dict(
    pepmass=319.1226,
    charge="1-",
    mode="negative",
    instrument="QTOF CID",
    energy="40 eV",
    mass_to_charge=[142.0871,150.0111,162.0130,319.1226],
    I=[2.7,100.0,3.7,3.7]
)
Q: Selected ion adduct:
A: [M-H]-
Q: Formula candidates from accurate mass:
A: C14H24O6S (+1.6 ppm), C17H21ClN2O2 (+2.3 ppm), C23H16N2 (-4.6 ppm); 49 CHNOPSFCl formulas within 10 ppm
Q: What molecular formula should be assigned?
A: C17H21ClN2O2
Q: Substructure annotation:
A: carboxylic acid, tertiary amine, benzene ring, indole, piperidine, aryl chloride
Q: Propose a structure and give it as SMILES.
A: CC1(C(=O)O)CCCN(CCn2ccc3cc(Cl)ccc32)C1
